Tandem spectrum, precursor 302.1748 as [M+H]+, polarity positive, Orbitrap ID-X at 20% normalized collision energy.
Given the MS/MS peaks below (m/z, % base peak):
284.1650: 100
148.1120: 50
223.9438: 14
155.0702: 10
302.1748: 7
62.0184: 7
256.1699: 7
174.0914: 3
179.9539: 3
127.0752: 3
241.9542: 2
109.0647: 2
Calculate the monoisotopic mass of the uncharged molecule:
301.1678
State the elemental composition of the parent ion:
C18H24NO3+
Fragment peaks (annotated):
284.1650 C18H22NO2+, 155.0702 C8H11O3+, 148.1120 C10H14N+
m/z 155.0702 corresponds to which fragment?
C8H11O3+
What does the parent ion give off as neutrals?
H2O (water) to 284.1650
Top-ranked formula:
C18H23NO3
What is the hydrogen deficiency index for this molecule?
8
What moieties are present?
carboxylic acid; amide; benzene ring
Top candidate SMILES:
O=C(O)C1CCCCC1C(=O)Nc1cccc2c1CCCC2
